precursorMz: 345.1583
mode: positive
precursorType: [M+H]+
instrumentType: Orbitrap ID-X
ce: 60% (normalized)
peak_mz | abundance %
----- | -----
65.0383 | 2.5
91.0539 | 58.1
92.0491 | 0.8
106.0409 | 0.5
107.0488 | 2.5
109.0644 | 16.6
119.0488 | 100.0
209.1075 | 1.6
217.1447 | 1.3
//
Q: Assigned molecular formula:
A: C22H20N2O2
Q: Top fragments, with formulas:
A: 119.0488 C8H7O+; 91.0539 C7H7+
Q: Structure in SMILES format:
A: c1ccc(C(=O)Nc2ccccc2NC(=O)c2ccccc2C)c(C)c1
